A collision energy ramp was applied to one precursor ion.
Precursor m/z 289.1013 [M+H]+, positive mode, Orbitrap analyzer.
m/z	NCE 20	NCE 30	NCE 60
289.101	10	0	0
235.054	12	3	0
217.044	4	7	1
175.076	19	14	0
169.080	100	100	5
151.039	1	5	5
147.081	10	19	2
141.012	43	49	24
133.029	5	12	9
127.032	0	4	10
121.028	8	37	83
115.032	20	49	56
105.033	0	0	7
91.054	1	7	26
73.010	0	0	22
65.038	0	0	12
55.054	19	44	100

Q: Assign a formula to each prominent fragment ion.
235.054 C11H11N2O2S+, 175.076 C11H11O2+, 147.081 C10H11O+, 141.012 C5H5N2OS+, 133.029 C8H5O2+, 121.028 C7H5O2+, 115.032 C4H7N2S+, 91.054 C7H7+
Empirical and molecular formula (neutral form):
C15H16N2O2S
Give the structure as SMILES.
C(=O)(Nc1ncc(C)s1)c1ccccc1OCC1CC1
